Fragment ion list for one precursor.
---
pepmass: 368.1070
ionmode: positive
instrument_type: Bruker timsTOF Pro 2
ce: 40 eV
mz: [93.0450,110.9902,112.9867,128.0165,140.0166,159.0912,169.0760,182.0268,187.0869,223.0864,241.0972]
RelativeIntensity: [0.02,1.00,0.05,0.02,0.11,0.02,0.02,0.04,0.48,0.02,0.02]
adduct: [M+H]+
neutral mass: 367.0991
precursor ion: C19H18N3O3S+
formula: C19H17N3O3S
groups: amide, benzene ring, pyridine, thiophene
smiles: c1ccccc1Oc1ncccc1NC(=O)CCNC(=O)c1cccs1
